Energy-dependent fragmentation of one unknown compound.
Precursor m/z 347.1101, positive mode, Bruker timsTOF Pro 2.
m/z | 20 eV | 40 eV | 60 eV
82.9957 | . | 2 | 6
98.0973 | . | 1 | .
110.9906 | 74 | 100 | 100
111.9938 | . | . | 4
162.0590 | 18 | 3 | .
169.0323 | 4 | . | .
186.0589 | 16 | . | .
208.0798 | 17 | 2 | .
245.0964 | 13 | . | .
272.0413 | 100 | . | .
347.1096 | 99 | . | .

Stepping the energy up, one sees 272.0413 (C11H14NO3S2+) lose its lead to 110.9906 (C5H3OS+).
adduct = [M+H]+
fragments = 272.0413 C11H14NO3S2+, 245.0964 C10H17N2O3S+, 208.0798 C11H14NOS+, 186.0589 C8H12NO2S+, 162.0590 C6H12NO2S+, 110.9906 C5H3OS+
formula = C14H22N2O4S2
smiles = CC(O)CNS(=O)(=O)CC1CCCN(C(=O)c2cccs2)C1
